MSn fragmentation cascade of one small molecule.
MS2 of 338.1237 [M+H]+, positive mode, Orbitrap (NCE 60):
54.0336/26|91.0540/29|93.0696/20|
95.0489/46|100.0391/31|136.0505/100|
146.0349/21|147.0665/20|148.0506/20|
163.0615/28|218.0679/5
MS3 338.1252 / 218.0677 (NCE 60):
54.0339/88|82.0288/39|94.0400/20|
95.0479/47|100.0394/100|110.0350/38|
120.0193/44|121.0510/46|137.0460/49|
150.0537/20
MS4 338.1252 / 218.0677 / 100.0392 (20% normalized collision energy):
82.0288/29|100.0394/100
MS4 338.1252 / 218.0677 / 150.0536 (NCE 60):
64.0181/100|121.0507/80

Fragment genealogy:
C17H16N5O3+, minus C8H8O gives C9H8N5O2+, minus C3H2NO gives C6H6N4O+
1. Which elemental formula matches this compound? C17H15N5O3
2. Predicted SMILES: O=c1c2cnn(CCOc3ccccc3)c2ncn1Cc1ccon1
